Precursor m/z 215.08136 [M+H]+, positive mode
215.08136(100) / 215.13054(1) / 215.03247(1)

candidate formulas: C12H10N2O2 (-0.7 ppm), C9H14ClF3 (+2.2 ppm), C7H11ClN6 (+3.3 ppm)
formula: C12H10N2O2
rdbe: 9
instrument: Orbitrap ID-X
collision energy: 20% (normalized)
